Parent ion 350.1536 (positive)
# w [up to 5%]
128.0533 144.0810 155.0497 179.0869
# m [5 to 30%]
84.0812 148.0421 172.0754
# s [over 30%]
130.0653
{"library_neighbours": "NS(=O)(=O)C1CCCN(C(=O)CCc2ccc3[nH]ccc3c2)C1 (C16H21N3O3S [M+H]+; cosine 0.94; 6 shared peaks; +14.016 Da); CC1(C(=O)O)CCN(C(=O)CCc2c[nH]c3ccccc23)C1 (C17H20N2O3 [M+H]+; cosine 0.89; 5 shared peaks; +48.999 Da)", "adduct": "[M+H]+", "neutral_mass": "349.1460", "formula": "C17H23N3O3S", "fragments": "172.0754 C11H10NO+; 148.0421 C5H10NO2S+; 144.0810 C10H10N+; 130.0653 C9H8N+; 84.0812 C5H10N+", "smiles": "CNS(=O)(=O)C1CCCN(C(=O)CCc2ccc3[nH]ccc3c2)C1", "name": "1-[3-(1H-indol-5-yl)propanoyl]-N-methylpiperidine-3-sulfonamide", "instrument": "Bruker timsTOF Pro 2", "collision_energy": "40 eV", "ccs": "179.4"}
